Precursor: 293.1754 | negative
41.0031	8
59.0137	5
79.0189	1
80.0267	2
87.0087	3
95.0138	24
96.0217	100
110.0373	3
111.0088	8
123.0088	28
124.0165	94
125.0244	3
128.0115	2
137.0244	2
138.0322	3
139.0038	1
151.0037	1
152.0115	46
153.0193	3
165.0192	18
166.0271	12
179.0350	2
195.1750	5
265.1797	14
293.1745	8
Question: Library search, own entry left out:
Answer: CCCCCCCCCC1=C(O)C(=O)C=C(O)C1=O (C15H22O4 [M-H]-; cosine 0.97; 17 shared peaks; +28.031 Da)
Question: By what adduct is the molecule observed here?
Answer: [M-H]-
Question: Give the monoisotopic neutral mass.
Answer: 294.1831
Question: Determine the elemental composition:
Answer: C17H26O4
Question: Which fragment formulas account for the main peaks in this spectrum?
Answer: 265.1797 C16H25O3-, 166.0271 C8H6O4-, 165.0192 C8H5O4-, 152.0115 C7H4O4-, 124.0165 C6H4O3-, 123.0088 C6H3O3-, 96.0217 C5H4O2-, 95.0138 C5H3O2-
Question: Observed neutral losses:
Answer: CO (carbon monoxide) to 265.1797
Question: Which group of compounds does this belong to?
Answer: Organic oxygen compounds > Organooxygen compounds > Carbonyl compounds
Question: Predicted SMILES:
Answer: CCCCCCCCCCCC1=C(O)C(=O)C=C(O)C1=O
Question: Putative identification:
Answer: Embelin
Question: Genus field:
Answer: Embelia
Question: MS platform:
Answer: Orbitrap ID-X
Question: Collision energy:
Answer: NCE 60
